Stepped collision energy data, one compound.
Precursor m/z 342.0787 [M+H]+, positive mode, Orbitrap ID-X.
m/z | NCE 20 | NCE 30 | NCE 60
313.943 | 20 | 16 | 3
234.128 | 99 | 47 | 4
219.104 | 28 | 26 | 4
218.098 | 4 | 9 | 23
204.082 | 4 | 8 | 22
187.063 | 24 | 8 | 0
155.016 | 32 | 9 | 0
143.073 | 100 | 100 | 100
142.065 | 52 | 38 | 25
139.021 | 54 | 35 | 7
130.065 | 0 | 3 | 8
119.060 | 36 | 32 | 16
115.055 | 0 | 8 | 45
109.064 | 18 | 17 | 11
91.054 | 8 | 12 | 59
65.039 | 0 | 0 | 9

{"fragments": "187.063 C11H9NO2+; 155.016 C7H7O2S+; 143.073 C10H9N+; 142.065 C10H8N+; 139.021 C7H7OS+; 115.055 C9H7+; 91.054 C7H7+", "formula": "C18H15NO4S", "smiles": "C#CC1(C)OC(=O)N(S(=O)(=O)c2ccc(C)cc2)c2ccccc21"}
